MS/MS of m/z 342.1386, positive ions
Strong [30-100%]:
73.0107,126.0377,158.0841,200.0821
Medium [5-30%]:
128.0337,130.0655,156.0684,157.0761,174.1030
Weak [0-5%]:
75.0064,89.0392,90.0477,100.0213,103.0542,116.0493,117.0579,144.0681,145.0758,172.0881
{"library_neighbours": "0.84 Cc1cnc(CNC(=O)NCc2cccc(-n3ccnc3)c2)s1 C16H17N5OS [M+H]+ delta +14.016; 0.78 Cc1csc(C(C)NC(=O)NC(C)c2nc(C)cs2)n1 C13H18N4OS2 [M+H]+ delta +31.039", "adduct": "[M+H]+", "candidate_formulas": "C17H19N5OS (+0.9 ppm), C10H21F5N3O2P (+6.4 ppm), C10H20FN5O7 (-9.8 ppm); 55 CHNOPSFCl formulas within 10 ppm", "formula": "C17H19N5OS", "smiles": "n1(-c2cccc(CNC(=O)NC(C)c3ncc(C)s3)c2)ccnc1", "instrument": "Bruker timsTOF Pro 2", "collision_energy": "60 eV", "ccs": "180.9"}
